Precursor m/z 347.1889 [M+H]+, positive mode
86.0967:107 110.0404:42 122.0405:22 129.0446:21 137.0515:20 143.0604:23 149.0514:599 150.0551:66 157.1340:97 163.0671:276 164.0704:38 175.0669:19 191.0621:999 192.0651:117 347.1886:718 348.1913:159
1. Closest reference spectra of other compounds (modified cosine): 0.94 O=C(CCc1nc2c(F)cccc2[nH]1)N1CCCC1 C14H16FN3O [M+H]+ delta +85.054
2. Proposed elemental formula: C18H23FN4O2
3. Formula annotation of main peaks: 191.0621 C10H8FN2O+; 163.0671 C9H8FN2+; 157.1340 C8H17N2O+; 149.0514 C8H6FN2+; 86.0967 C5H12N+
4. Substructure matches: amide; lactam; benzene ring; imidazole; aryl fluoride
5. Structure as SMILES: CC(C)(C)C1CC(NC(=O)CCc2nc3c(F)cccc3[nH]2)C(=O)N1
6. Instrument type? Bruker timsTOF Pro 2
7. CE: 20/40/60 eV combined
8. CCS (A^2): 183.4
